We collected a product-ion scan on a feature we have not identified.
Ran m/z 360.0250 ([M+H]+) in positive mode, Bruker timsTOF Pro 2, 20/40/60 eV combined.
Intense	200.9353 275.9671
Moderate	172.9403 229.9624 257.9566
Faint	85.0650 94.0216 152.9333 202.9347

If [M+H]+ is correct, the neutral compound is 360.0250 - 1.0073 = 359.0177 Da.
Allowing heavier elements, C14H15BrFNO4 fits at +2.4 ppm (RDBE 7).
Sub-formulas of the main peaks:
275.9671 C9H8BrFNO3+, loss of C5H8O
257.9566 C9H6BrFNO2+, loss of C5H10O2
229.9624 C8H6BrFNO+, loss of C6H10O3
200.9353 C7H3BrFO+, loss of C7H13NO3
172.9403 C6H3BrF+, loss of C8H13NO4
94.0216 C6H3F+, loss of C8H13BrNO4
85.0650 C5H9O+, loss of C9H7BrFNO3
Here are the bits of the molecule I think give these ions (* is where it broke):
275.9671 *N(CC(=O)O)C(=O)c1cc(Br)ccc1F
257.9566 *C(=O)CN(*)C(=O)c1cc(Br)ccc1F
229.9624 *CN(*)C(=O)c1cc(Br)ccc1F
200.9353 *C(=O)c1cc(Br)ccc1F
Identified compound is 2-[1-(5-bromo-2-fluorophenyl)-N-(oxan-4-yl)formamido]acetic acid; C14H15BrFNO4; O=C(O)CN(C(=O)c1cc(Br)ccc1F)C1CCOCC1
